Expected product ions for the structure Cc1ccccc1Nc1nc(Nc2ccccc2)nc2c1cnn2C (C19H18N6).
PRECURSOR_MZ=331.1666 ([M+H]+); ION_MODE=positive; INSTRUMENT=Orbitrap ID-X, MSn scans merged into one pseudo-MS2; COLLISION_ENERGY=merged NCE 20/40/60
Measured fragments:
(91.0541 112) "C7H7+"
(97.0633 45)
(106.0650 44) "C7H8N+"
(116.0494 86)
(121.0508 41)
(213.1134 73)
(224.0930 62) "C12H10N5+"
(331.1663 999) "C19H19N6+"
